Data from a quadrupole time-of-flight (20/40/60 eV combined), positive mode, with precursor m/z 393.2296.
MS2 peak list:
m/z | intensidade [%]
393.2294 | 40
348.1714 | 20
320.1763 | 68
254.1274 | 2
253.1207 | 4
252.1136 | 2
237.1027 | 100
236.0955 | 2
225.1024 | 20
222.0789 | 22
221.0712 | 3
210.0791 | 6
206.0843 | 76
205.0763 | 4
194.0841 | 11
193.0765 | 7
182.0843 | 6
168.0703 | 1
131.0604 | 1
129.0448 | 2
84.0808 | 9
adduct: [M+H]+
candidate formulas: C16H28N10S (+1.0 ppm), C22H33ClN2O2 (-1.9 ppm), C23H28N4O2 (+2.8 ppm); 54 CHNOPSFCl formulas within 10 ppm
formula: C23H28N4O2
fragments: 320.1763 C20H22N3O+; 237.1027 C15H13N2O+; 225.1024 C14H13N2O+; 222.0789 C14H10N2O+; 206.0843 C14H10N2+
smiles: C1CCC(NCc2nc3ccccc3n2-c2ccc(OC)cc2)(C(=O)NCC)C1
